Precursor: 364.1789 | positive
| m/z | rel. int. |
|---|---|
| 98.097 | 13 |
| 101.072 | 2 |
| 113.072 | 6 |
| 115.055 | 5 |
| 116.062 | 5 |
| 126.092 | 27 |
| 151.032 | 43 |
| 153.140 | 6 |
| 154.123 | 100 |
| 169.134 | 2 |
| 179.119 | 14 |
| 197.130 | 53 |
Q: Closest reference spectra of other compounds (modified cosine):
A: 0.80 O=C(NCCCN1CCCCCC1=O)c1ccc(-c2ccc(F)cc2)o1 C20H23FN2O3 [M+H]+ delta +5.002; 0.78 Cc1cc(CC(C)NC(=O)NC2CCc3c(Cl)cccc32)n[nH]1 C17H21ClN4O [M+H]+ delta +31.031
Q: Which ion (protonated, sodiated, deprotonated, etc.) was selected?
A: [M+H]+
Q: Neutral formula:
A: C19H26ClN3O2
Q: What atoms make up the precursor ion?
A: C19H27ClN3O2+
Q: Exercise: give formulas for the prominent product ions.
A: 126.092 C7H12NO+; 98.097 C6H12N+
Q: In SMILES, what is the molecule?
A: Cc1nn(Cc2ccccc2Cl)c(C)c1CNCC1(O)CCOCC1
Q: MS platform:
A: Bruker timsTOF Pro 2
Q: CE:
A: 40 eV
Q: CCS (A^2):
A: 190.9
